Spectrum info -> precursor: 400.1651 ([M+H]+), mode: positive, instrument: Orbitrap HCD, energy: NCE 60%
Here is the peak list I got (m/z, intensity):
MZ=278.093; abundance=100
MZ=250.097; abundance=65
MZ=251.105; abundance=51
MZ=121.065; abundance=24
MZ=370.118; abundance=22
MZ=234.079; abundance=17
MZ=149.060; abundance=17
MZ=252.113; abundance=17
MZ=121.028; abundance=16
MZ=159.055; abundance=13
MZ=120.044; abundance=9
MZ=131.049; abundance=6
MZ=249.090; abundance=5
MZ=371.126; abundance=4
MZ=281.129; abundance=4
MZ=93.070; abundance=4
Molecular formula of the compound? C24H21N3O3. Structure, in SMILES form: c1(C)nc2ccccc2c(=O)n1-c1cccc(NC(=O)c2ccccc2OCC)c1.
